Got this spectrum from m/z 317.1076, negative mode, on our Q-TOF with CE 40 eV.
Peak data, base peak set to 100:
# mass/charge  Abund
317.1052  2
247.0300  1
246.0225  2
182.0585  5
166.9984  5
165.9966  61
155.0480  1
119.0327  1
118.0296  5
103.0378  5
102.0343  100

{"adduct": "[M-H]-", "formula": "C15H18N4O2S", "groups": "aniline nitrogen; nitrile; sulfonamide; benzene ring; pyrazole", "smiles": "CC(C)CCN(c1cn[nH]c1)S(=O)(=O)c1cccc(C#N)c1"}
